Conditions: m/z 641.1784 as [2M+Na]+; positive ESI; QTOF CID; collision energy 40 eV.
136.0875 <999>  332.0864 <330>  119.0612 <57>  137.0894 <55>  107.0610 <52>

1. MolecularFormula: C14H16FN3O2S
2. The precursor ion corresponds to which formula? C28H32F2N6NaO4S2+
3. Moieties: sulfonamide, benzene ring, pyridine, aryl fluoride
4. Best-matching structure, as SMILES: CN(C)c1ncccc1NS(=O)(=O)Cc1ccccc1F
5. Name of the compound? N-[2-(dimethylamino)pyridin-3-yl]-1-(2-fluorophenyl)methanesulfonamide
